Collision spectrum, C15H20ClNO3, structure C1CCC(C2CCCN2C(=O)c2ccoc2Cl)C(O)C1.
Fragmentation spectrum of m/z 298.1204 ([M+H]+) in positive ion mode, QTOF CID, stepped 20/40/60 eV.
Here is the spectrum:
72.9851 | 31 / 86.9643 | 96 / 93.0710 | 27 / 100.9798 | 20 / 128.9746 | 1000 / 135.1175 | 67 / 146.0008 | 22 / 198.0324 | 134 / 280.1112 | 700 / 298.1220 | 95
